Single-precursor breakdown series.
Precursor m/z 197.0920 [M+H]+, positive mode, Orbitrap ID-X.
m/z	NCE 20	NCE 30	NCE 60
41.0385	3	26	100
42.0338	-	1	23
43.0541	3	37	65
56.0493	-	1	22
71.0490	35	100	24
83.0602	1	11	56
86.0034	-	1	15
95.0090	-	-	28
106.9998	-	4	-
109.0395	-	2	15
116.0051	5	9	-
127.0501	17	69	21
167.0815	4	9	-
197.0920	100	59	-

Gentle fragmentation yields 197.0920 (C9H13N2O3+) as the main ion, while stronger fragmentation makes 41.0385 (C3H5+) the main ion.
{"fragments": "127.0501 C5H7N2O2+; 109.0395 C5H5N2O+; 83.0602 C4H7N2+; 71.0490 C4H7O+; 43.0541 C3H7+; 41.0385 C3H5+", "formula": "C9H12N2O3", "smiles": "Cc1nn(C2CCOC2)cc1C(=O)O"}
